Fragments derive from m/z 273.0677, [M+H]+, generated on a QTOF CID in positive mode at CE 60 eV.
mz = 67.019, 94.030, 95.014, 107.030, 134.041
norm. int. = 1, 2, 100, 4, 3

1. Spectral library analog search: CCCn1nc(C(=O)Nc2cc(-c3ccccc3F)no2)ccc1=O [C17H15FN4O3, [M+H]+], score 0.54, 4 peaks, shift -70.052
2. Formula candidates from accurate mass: C14H9FN2O3 (+2.6 ppm), C9H9F5N2O2 (+7.4 ppm), C9H12N4O4S (+9.2 ppm), C7H14F2N4OS2 (+10.0 ppm); 44 CHNOPSFCl formulas within 10 ppm
3. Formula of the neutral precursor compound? C14H9FN2O3
4. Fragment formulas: 134.041 C8H5FN+
5. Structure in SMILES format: O=C(Nc1cc(-c2ccccc2F)no1)c1ccoc1
